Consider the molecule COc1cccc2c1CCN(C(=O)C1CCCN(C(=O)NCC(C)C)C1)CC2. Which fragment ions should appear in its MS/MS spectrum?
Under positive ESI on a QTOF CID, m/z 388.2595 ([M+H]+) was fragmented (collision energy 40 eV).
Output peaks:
84.082 144
112.076 60
161.097 242
162.093 97
176.108 32
178.124 217
183.150 24
190.123 162
204.103 999
211.145 65
260.165 34
287.176 38
289.192 85
315.171 247
Collision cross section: 194.6
